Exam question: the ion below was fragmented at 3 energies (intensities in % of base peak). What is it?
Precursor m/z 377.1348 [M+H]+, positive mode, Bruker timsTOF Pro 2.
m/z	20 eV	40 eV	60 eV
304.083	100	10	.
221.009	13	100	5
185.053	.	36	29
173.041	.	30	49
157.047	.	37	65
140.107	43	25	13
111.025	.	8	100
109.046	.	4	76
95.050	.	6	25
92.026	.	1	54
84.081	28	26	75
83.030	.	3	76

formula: C16H22F2N2O4S
smiles: CCNC(=O)C1(NS(=O)(=O)c2ccc(OCC(F)F)cc2)CCCC1
